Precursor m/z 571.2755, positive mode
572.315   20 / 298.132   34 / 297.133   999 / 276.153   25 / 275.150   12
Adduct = [2M+Na]+
Formula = C14H18N4O2
Instrument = Bruker timsTOF Pro 2
Collision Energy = 40 eV
Ccs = 233.4
